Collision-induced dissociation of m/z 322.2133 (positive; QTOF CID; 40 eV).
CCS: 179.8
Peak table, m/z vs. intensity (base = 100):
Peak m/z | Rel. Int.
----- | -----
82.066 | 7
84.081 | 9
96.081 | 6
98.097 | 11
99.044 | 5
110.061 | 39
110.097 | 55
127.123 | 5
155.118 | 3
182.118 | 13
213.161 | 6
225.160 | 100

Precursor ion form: [M+H]+. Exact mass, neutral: 321.2052. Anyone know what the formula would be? C17H27N3O3. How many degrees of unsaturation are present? 6. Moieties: amide; tertiary amine; piperidine. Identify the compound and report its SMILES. Cc1nc(CN2CCC(CNC(=O)C3CCOC3)CC2)oc1C.
